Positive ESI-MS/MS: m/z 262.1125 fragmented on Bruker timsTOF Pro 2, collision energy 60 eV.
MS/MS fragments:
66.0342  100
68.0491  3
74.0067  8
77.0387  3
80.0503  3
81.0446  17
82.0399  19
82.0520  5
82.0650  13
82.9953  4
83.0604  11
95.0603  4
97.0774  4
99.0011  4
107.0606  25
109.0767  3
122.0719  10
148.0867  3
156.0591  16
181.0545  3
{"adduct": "[M+H]+", "formula": "C12H15N5S", "smiles": "Cc1cc(Sc2nnc(C3CC3)n2C)nc(C)n1"}
